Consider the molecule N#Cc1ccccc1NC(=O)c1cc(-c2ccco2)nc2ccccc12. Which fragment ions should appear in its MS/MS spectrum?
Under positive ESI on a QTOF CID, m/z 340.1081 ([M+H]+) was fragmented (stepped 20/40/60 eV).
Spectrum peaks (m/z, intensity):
Tall (> 30 %): [167.0736	195.0688	340.1088]
Medium (5–30 %): [166.0658	194.0609]
Short (≤ 5 %): [117.0460	139.0548	140.0555	145.0403]
Ion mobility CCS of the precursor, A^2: 179.4
